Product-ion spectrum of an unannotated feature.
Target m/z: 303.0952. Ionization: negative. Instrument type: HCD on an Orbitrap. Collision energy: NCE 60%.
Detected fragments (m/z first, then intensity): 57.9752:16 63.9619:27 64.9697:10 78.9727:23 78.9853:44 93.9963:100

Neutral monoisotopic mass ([M-H]-): 303.0952 + 1.0073 = 304.1025 Da
Candidates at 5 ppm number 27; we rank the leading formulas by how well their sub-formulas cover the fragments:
C11H20N4O2S2 -1.0 ppm, 100%
C8H18F2N4O4S +2.6 ppm, 100%
C13H21ClN2O2S +4.1 ppm, 100%
C12H21N2O3PS +4.7 ppm, 100%
Tied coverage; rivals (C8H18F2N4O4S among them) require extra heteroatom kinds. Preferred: C11H20N4O2S2, -1.0 ppm, RDBE 4.
Sub-formulas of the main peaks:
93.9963 CH4NO2S-, loss of C10H15N3S
78.9853 CH3O2S-, loss of C10H16N4S
78.9727 HNO2S-, loss of C11H18N3S
63.9619 O2S-, loss of C11H19N4S
57.9752 CNS-, loss of C10H19N3O2S
Confirmed: CC(C)c1nsc(CN2CCC(NS(C)(=O)=O)C2)n1 (C11H20N4O2S2).
